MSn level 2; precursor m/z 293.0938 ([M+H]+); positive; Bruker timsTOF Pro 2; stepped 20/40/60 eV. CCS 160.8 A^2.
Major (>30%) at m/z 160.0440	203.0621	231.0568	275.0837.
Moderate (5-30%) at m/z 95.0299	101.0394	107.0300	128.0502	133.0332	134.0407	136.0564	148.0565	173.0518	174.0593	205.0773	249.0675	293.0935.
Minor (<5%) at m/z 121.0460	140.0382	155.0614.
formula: C14H13FN2O4
smiles: Cc1cc(=O)c(C(=O)OCCO)nn1-c1ccccc1F
